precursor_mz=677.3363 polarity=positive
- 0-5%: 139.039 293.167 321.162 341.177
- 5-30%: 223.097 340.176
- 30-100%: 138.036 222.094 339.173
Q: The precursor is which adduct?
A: [2M+H]+
Q: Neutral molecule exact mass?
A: 338.1642
Q: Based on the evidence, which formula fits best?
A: C17H23FN2O4
Q: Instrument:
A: Bruker timsTOF Pro 2
Q: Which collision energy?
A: 20/40/60 eV combined
Q: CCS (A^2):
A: 262.5
